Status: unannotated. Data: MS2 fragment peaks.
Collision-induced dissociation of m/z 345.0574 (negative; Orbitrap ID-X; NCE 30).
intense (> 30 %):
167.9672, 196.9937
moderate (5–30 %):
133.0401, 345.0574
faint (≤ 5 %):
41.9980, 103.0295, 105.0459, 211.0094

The [M-H]- assignment implies a neutral mass of 345.0574 + 1.0073 = 346.0647 Da.
Of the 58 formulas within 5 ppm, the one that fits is C16H15ClN4OS (-2.4 ppm, RDBE 11).
Peak-by-peak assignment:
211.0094 C9H8ClN2S-, loss of C7H6N2O
196.9937 C8H6ClN2S-, loss of C8H8N2O
167.9672 C7H3ClNS-, loss of C9H11N3O
133.0401 C7H5N2O-, loss of C9H9ClN2S
41.9980 CNO-, loss of C15H14ClN3S; cyanate
What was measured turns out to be CN(CC(=O)NCc1ccncc1)c1nc2c(Cl)cccc2s1, i.e. C16H15ClN4OS.
